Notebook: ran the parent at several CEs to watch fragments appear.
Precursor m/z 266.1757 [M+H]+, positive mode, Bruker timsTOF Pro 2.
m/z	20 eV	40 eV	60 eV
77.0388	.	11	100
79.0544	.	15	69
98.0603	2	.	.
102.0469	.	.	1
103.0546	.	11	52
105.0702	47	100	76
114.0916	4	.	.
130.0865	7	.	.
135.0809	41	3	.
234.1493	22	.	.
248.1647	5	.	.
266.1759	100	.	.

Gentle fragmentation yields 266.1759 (C15H24NO3+) as the main ion, while stronger fragmentation makes 77.0388 (C6H5+) the main ion.
Assign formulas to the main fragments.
234.1493 C14H20NO2+, 135.0809 C9H11O+, 105.0702 C8H9+, 103.0546 C8H7+, 79.0544 C6H7+, 77.0388 C6H5+
Predicted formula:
C15H23NO3
Can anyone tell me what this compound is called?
[(2S,4S)-4-methoxy-1-{[3-(methoxymethyl)phenyl]methyl}pyrrolidin-2-yl]methanol
Q: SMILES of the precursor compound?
COCc1cccc(CN2CC(OC)CC2CO)c1
